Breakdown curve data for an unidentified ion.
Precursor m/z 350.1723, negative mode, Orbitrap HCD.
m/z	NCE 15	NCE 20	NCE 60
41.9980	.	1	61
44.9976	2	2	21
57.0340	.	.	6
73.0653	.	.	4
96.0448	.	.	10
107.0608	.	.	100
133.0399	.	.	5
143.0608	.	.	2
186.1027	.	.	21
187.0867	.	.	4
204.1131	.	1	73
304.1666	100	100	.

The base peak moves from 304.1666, C16H22N3O3-, at the lowest energy to 107.0608, C6H7N2-, at the highest.
Adduct: [M+HCOO]-
Fragments: 304.1666 C16H22N3O3-; 204.1131 C11H14N3O-; 186.1027 C11H12N3-; 107.0608 C6H7N2-; 44.9976 CHO2-; 41.9980 CNO-
Formula: C16H23N3O3
Smiles: CC(C)(C)OC(=O)N1CCC(C(=O)Nc2ccccc2N)C1
Name: tert-butyl 3-[(2-aminophenyl)carbamoyl]pyrrolidine-1-carboxylate
